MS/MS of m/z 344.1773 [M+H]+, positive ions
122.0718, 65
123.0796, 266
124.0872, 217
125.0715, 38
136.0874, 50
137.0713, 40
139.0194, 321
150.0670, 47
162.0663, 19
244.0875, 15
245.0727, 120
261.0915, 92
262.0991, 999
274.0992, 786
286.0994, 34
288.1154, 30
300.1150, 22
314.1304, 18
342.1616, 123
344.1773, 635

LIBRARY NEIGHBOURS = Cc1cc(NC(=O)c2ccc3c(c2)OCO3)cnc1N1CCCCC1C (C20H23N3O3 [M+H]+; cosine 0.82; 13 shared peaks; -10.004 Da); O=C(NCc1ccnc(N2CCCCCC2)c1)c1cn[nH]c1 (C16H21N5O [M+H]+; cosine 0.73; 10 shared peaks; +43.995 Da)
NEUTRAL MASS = 343.1696
CANDIDATE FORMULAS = C13H30ClN3O3S (+1.1 ppm), C19H22FN3O2 (+1.2 ppm), C12H19F2N9O (+5.7 ppm); 41 CHNOPSFCl formulas within 10 ppm
FORMULA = C19H22FN3O2
SMILES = Cc1cc(NC(=O)c2ccc(O)cc2F)cnc1N1CCCCC1C
NAME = 2-fluoro-4-hydroxy-N-[5-methyl-6-(2-methylpiperidin-1-yl)pyridin-3-yl]benzamide
INSTRUMENT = Bruker timsTOF Pro 2
COLLISION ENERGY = 40 eV
CCS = 188.1
